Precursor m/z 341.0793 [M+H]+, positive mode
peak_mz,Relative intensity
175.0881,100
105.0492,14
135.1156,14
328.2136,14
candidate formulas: C12H18FO8P (-0.9 ppm), C10H10ClFN10O (+2.5 ppm), C10H18ClF4N2O2P (-3.0 ppm), C12H10F2N6O4 (-3.3 ppm), C12H15F3N2O4S (+4.6 ppm); 115 CHNOPSFCl formulas within 10 ppm
formula: C12H15F3N2O4S
smiles: O=C(NC1(C(=O)O)CCSC1)C1CC(=O)N(CC(F)(F)F)C1
instrument: Bruker timsTOF Pro 2
collision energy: 40 eV
ccs: 192.1
